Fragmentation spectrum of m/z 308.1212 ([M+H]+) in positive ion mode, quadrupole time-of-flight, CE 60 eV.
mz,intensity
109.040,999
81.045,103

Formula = C15H15F2N3O2
Fragments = 109.040 C5H5N2O+
Rdbe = 9
Smiles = Cn1cnc(C(=O)N2CC(O)CC2c2cc(F)ccc2F)c1
